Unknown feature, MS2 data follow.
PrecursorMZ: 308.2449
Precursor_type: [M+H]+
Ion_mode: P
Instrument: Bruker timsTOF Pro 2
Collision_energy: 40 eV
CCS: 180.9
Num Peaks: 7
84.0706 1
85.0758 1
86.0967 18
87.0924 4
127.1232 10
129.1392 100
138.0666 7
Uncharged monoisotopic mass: 307.2372. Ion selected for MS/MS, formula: C16H30N5O+. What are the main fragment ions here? 138.0666 C6H8N3O+; 129.1392 C7H17N2+; 127.1232 C7H15N2+; 87.0924 C4H11N2+; 86.0967 C5H12N+. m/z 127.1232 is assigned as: C7H15N2+. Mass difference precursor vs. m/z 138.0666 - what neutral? C10H22N2. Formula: C16H29N5O. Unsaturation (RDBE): 5. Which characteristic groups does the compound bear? tertiary amine, urea, piperazine, pyrazole. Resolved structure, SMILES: CCCN1CCN(C(=O)Nc2c(C)nn(C(C)C)c2C)CC1.
